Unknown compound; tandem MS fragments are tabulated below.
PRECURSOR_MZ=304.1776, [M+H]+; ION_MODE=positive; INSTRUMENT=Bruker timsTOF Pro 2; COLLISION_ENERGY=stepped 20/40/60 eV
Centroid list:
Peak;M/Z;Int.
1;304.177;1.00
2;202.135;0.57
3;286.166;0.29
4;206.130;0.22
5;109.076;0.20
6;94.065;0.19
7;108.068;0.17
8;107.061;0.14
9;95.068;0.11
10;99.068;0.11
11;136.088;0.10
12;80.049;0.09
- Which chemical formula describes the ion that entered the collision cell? C15H22N5O2+
- What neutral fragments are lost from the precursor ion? H2O (water) to 286.166
- Molecular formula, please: C15H21N5O2
- Double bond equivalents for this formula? 8
- Which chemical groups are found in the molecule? alcohol; tertiary amine; piperidine; pyrimidine
- Structure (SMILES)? Cc1cnc(CN2CCCC(O)(Cc3nc(C)no3)C2)nc1
- Can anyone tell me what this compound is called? 3-[(3-methyl-1,2,4-oxadiazol-5-yl)methyl]-1-[(5-methylpyrimidin-2-yl)methyl]piperidin-3-ol
